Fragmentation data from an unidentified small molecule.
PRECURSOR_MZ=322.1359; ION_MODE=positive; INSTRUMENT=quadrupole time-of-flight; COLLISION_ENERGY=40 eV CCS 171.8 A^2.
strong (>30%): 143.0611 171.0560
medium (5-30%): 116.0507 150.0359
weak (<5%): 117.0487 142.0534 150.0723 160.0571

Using [M+H]+, the arithmetic 322.1359 - 1.0073 gives 321.1286 Da for M.
Mass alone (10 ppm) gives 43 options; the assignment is C19H16FN3O, error +2.8 ppm, RDBE 13.
Key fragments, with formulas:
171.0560 C10H7N2O+, loss of C9H10FN
150.0723 C9H9FN+, loss of C10H8N2O
150.0359 C8H5FNO+, loss of C11H12N2
Assign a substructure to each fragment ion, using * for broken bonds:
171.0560 *C(=O)c1cccc(-n2cccn2)c1
150.0723 *N1CCCc2cc(F)ccc21
Formula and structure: C19H16FN3O; O=C(c1cccc(-n2cccn2)c1)N1CCCc2cc(F)ccc21
